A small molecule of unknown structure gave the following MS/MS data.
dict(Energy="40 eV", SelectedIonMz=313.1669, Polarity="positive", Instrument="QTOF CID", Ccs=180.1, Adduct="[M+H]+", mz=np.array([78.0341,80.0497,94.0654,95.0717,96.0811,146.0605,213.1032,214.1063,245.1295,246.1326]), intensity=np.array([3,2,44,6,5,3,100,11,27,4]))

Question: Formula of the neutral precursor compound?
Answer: C17H20N4O2
Question: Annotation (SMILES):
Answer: COC1CC(c2ncc[nH]2)N(CCOc2ccc(C#N)cc2)C1
Question: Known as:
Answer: 4-{2-[(4R)-2-(1H-imidazol-2-yl)-4-methoxypyrrolidin-1-yl]ethoxy}benzonitrile
